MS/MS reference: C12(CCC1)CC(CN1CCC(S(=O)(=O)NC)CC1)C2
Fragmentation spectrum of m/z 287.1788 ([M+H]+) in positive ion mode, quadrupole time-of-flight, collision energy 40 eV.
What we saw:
TALL (> 30 %):
192.175 / 124.112 / 84.081 / 81.070 / 67.054
MEDIUM (5–30 %):
109.102 / 107.086 / 98.097 / 91.054 / 82.065 / 79.054 / 65.038
